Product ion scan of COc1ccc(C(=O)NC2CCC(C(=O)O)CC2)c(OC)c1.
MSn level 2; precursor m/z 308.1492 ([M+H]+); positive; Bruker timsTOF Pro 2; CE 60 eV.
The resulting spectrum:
77.0398	26	C6H5+
79.0190	14	C5H3O+
79.0550	11	C6H7+
81.0710	14	C6H9+
92.0267	18	C6H4O+
107.0134	40
107.0506	11	C7H7O+
109.0657	10	C7H9O+
122.0372	88	C7H6O2+
135.0447	19	C8H7O2+
150.0321	30
165.0553	100	C9H9O3+
Ion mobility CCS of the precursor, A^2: 172.3
